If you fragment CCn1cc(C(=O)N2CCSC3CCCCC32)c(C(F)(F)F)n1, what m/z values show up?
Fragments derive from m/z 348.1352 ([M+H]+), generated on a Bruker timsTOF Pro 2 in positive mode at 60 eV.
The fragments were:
mz,intensity
87.004,11
115.995,3
120.019,4
143.006,15
148.051,5
163.012,100
191.043,13
